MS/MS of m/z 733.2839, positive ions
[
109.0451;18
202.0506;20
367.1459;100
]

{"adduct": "[2M+H]+", "neutral_mass": "366.1380", "formula": "C21H19FN2O3", "fragments": "109.0451 C7H6F+", "smiles": "C=CCN(Cc1ccccc1F)C(=O)c1ccc(N2C(=O)CCC2=O)cc1", "instrument": "Bruker timsTOF Pro 2", "collision_energy": "stepped 20/40/60 eV", "ccs": "268.1"}
